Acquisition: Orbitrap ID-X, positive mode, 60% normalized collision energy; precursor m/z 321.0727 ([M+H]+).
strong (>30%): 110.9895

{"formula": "C15H16N2O2S2", "fragments": "110.9895 C5H3OS+", "rdbe": "9", "groups": "amide; piperazine; thiophene", "smiles": "CC1CN(C(=O)c2cccs2)CCN1C(=O)c1cccs1"}
